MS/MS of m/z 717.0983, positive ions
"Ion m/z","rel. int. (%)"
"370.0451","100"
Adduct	[2M+Na]+
Formula	C13H12F3N3O3S
Instrument	Bruker timsTOF Pro 2
Collision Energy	20 eV
Ccs	241.2
